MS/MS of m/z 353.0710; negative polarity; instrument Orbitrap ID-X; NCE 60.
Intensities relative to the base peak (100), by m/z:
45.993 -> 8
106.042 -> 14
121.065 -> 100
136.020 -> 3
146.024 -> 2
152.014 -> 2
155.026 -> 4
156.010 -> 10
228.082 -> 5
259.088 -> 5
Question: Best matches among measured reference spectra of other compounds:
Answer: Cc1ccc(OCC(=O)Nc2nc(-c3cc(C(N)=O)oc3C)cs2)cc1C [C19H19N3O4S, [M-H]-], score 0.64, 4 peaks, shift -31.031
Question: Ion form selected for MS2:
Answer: [M+Cl]-
Question: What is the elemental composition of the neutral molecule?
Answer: C16H15FN2O4
Question: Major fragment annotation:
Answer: 259.088 C14H12FN2O2-; 228.082 C14H11FNO-; 155.026 C6H4FN2O2-; 121.065 C8H9O-; 45.993 NO2-
Question: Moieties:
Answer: amide, nitro, benzene ring, aryl fluoride
Question: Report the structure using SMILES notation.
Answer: CCc1ccc(OCC(=O)Nc2ccc(F)c([N+](=O)[O-])c2)cc1
